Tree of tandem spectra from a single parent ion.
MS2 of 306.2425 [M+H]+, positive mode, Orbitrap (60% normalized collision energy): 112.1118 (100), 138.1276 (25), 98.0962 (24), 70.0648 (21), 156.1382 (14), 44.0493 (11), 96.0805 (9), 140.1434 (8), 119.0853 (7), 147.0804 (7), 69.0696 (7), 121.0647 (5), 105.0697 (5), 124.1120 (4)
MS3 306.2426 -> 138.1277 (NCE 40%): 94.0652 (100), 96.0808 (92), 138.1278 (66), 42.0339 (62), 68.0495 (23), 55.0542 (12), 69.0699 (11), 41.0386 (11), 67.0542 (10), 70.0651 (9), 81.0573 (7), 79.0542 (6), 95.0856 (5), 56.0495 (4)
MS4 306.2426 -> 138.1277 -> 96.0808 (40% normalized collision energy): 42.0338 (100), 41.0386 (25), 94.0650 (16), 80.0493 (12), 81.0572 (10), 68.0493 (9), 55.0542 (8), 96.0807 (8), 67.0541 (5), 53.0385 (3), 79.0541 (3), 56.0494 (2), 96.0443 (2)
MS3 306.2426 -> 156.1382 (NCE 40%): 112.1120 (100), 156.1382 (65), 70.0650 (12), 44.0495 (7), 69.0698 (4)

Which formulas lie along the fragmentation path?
C19H32NO2+ -(C10H16O2)-> C9H16N+ -(C3H6)-> C6H10N+
C19H32NO2+ -(C10H14O)-> C9H18NO+
Assigned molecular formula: C19H31NO2. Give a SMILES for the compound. Cc1ccc(C(C)C)c(OCC(O)CN2CCC(C)CC2)c1.
